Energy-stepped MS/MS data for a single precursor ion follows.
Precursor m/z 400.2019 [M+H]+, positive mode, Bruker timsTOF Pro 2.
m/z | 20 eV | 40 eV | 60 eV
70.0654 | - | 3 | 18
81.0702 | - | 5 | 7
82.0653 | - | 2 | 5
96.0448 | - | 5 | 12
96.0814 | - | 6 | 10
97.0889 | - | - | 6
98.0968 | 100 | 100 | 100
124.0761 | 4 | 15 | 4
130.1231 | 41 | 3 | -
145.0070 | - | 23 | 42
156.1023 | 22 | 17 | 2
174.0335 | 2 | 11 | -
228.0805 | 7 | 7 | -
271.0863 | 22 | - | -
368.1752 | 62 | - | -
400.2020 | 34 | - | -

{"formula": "C17H29N5O4S", "name": "3-methoxy-3-methyl-N-{1-[(1-methyl-1H-pyrazol-4-yl)sulfonyl]piperidin-4-yl}piperidine-1-carboxamide", "smiles": "COC1(C)CCCN(C(=O)NC2CCN(S(=O)(=O)c3cnn(C)c3)CC2)C1"}
